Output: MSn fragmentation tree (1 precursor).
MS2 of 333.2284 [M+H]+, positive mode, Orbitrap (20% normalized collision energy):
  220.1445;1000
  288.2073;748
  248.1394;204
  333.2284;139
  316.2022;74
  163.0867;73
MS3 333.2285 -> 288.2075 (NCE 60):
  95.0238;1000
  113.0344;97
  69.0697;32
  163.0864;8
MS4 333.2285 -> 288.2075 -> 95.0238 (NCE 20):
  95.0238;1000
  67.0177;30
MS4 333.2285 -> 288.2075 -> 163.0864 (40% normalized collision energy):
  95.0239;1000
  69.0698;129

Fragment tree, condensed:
C18H29N4O2+ -(CH3NO)-> C17H26N3O+ -(C13H23N)-> C4H3N2O+
C18H29N4O2+ -(CH3NO)-> C17H26N3O+ -(C8H15N)-> C9H11N2O+
Formula: C18H28N4O2
Annotated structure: CC1(C)CCC(NC(=O)c2ccnn2C2CCCC2)(C(N)=O)CC1
